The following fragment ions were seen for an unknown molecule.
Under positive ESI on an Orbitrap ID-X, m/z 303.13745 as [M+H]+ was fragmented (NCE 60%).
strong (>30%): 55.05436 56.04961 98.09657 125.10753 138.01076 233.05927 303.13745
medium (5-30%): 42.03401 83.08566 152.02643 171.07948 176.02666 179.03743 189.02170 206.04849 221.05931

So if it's [M+H]+, the molecule itself is 303.13745 - 1.0073 = 302.1302 Da.
20 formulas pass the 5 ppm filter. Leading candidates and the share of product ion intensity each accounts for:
C11H16F2N6O2 -0.4 ppm, 76%
C13H22N2O4S +0.5 ppm, 74%
C16H19ClN4 +1.2 ppm, 100%
C12H20FN4O2P -2.0 ppm, 78%
Fragment-based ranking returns C16H19ClN4; error = +1.2 ppm, RDBE = 9.
Product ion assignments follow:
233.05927 C11H10ClN4+, loss of C5H10
221.05931 C10H10ClN4+, loss of C6H10
206.04849 C10H9ClN3+, loss of C6H11N
171.07948 C10H9N3+, loss of C6H11ClN
98.09657 C6H12N+, loss of C10H8ClN3
56.04961 C3H6N+, loss of C13H14ClN3
55.05436 C4H7+, loss of C12H13ClN4
Top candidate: 3-(3-chlorophenyl)-6-methyl-5-(4-methylpiperidin-1-yl)-1,2,4-triazine, C16H19ClN4, SMILES Cc1nnc(-c2cccc(Cl)c2)nc1N1CCC(C)CC1
Alternative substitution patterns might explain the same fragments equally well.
